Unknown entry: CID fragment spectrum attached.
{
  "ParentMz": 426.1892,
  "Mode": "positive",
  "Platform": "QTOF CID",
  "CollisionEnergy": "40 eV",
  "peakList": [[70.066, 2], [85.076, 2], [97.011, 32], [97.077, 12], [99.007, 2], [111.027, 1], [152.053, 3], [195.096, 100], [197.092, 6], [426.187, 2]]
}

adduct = [M+H]+
fragments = 195.096 C10H15N2S+; 97.077 C5H9N2+; 97.011 C5H5S+
formula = C20H31N3O3S2
name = N-cyclopentyl-N-(1,1-dioxo-1lambda6-thiolan-3-yl)-2-{4-[(thiophen-3-yl)methyl]piperazin-1-yl}acetamide
smiles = O=C(CN1CCN(Cc2ccsc2)CC1)N(C1CCCC1)C1CCS(=O)(=O)C1
